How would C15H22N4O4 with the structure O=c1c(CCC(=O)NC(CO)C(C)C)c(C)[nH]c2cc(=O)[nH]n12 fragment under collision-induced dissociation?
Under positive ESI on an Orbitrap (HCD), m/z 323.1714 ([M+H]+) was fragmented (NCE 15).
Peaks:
dominant: 305.1605, 220.0713
intermediate: 104.1066, 323.1713
minor: 219.0875, 238.0819
